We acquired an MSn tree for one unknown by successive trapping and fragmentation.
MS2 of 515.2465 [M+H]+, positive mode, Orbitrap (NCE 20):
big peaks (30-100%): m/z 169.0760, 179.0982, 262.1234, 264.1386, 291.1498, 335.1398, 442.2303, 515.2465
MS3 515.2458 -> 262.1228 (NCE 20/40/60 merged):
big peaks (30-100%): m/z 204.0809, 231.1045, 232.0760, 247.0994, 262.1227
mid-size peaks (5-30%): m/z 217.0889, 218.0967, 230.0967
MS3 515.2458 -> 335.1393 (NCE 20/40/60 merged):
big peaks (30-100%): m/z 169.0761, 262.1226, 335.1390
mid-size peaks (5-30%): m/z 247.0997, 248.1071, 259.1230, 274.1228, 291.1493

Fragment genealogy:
C30H32FN4O3+ -(C12H16FN3O2)-> C18H16NO+
C30H32FN4O3+ -(C10H13FN2)-> C20H19N2O3+
1. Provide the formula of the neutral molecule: C30H31FN4O3
2. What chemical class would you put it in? Alkaloids and derivatives > Harmala alkaloids
3. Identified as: trans-Ned 19
4. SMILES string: COc1ccc(C2NC(C(=O)O)Cc3c2[nH]c2ccccc32)cc1CN1CCN(c2ccccc2F)CC1
